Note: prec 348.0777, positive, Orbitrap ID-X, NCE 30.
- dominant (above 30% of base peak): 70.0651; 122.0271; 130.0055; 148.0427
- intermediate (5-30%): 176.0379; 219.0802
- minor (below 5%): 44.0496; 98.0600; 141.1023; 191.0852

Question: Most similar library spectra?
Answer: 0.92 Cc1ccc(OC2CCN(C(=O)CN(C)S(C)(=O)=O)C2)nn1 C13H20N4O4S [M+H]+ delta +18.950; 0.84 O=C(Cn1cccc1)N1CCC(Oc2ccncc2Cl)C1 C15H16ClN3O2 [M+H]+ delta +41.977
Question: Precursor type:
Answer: [M+H]+
Question: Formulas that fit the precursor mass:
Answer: C11H11F6N3O3 (-0.1 ppm), C13H18ClN3O4S (-0.7 ppm), C11H12ClF2N7O2 (-1.4 ppm); 51 CHNOPSFCl formulas within 5 ppm
Question: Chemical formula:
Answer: C13H18ClN3O4S
Question: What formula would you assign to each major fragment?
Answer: 130.0055 C5H5ClNO+, 122.0271 C3H8NO2S+, 70.0651 C4H8N+
Question: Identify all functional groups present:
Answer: amide, sulfonamide, pyridine, pyrrolidine, aryl chloride
Question: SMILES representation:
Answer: C1CN(C(=O)CN(C)S(C)(=O)=O)CC1Oc1ccncc1Cl
